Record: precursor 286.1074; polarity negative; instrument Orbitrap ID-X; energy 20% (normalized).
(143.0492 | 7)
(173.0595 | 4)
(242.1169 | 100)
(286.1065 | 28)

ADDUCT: [M-H]-
FORMULA: C16H17NO4
SMILES: CC(C)C(NC(=O)c1cc2ccccc2cc1O)C(=O)O
